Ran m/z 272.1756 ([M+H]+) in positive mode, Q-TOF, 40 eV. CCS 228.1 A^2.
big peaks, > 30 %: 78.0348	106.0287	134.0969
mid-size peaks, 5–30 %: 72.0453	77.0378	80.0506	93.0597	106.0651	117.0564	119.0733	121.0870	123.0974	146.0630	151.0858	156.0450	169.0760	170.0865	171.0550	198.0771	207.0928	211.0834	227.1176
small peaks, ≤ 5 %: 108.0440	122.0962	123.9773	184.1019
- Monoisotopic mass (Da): 271.1685
- Candidate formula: C16H21N3O
- Write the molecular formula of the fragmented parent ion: C16H22N3O+
- Which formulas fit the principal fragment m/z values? 198.0771 C12H10N2O+; 134.0969 C9H12N+; 106.0287 C6H4NO+; 78.0348 C5H4N+; 72.0453 C3H6NO+
- Report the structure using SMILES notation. c1ccccc1N(CC)Cc1ccc(C(=O)N(C)C)[nH]1
